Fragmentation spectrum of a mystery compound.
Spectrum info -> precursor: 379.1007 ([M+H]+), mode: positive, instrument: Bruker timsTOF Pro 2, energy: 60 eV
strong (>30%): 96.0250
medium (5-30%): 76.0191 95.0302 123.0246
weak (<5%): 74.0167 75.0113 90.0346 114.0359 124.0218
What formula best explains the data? C20H12F2N4O2
Functional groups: amide; benzene ring; pyridine; aryl fluoride
Putative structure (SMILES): O=C(Nc1cccc(-c2noc(-c3ncccc3F)n2)c1)c1ccccc1F
